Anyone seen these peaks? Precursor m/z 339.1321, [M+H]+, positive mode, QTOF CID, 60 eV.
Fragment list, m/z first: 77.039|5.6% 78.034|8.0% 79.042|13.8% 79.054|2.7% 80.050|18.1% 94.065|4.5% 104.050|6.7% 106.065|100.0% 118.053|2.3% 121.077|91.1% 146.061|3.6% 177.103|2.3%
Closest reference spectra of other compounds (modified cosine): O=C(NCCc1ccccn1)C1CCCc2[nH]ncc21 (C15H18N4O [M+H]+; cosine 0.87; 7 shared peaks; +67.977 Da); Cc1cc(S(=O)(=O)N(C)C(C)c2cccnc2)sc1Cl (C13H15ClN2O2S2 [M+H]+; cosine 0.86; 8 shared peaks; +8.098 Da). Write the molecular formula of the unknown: C17H17F3N2O2. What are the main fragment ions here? 121.077 C7H9N2+; 106.065 C7H8N+; 104.050 C7H6N+; 94.065 C6H8N+; 80.050 C5H6N+; 79.042 C5H5N+; 78.034 C5H4N+; 77.039 C6H5+. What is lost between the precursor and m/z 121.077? C10H9F3O2. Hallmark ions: 77.039 = phenyl. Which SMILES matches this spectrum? CC(Oc1ccccc1C(F)(F)F)C(=O)NC(C)c1cccnc1. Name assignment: N-[1-(pyridin-3-yl)ethyl]-2-[2-(trifluoromethyl)phenoxy]propanamide.
